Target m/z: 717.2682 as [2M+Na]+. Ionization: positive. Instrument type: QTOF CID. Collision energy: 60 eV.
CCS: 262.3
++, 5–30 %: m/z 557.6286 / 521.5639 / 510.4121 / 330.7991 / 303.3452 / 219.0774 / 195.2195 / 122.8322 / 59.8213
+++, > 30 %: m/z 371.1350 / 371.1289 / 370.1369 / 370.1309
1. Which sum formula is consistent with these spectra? C18H22ClN3O2
2. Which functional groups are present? amide, tertiary amine, benzene ring, aryl chloride
3. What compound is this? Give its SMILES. CN(C)C1CCCC1NC(=O)Cc1coc(-c2ccc(Cl)cc2)n1
4. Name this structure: 2-[2-(4-chlorophenyl)-1,3-oxazol-4-yl]-N-[(1R,2R)-2-(dimethylamino)cyclopentyl]acetamide
